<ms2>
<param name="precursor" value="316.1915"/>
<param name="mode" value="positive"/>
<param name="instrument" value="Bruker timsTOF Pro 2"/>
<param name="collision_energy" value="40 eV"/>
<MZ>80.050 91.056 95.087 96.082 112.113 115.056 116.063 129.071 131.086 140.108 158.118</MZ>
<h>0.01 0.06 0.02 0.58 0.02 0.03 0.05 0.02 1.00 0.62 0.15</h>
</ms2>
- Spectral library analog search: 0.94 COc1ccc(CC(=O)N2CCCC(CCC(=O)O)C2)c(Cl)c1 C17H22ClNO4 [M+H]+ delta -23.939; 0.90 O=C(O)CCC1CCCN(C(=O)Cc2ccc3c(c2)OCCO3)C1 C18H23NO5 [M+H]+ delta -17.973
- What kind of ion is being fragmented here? [M+H]+
- Formula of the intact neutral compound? C19H25NO3
- Major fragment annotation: 140.108 C8H14NO+; 131.086 C10H11+; 96.082 C6H10N+
- Identify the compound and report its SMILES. O=C(O)CCC1CCCN(C(=O)Cc2ccc3c(c2)CCC3)C1
